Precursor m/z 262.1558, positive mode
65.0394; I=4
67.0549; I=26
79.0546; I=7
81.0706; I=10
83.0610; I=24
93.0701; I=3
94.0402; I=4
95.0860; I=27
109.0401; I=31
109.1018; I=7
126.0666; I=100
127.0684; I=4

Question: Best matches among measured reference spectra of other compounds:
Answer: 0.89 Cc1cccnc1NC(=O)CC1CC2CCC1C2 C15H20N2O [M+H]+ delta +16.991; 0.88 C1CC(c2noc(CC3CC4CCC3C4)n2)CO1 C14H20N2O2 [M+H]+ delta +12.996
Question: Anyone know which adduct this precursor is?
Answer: [M+H]+
Question: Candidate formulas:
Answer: C14H19N3O2 (+3.1 ppm), C13H24ClNO2 (-4.0 ppm), C9H19F4N3O (+8.0 ppm), C7H16FN9O (+9.0 ppm), C11H23N3O2S (-9.9 ppm); 9 CHNOPSFCl formulas within 10 ppm
Question: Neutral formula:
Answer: C14H19N3O2
Question: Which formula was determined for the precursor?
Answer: C14H20N3O2+
Question: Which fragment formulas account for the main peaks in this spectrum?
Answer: 126.0666 C5H8N3O+; 109.0401 C5H5N2O+; 95.0860 C7H11+; 83.0610 C4H7N2+; 67.0549 C5H7+
Question: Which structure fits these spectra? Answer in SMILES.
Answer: N(C(=O)CC1CC2CCC1C2)c1ccn(C)c(=O)n1
Question: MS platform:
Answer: Bruker timsTOF Pro 2
Question: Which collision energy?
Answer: 60 eV
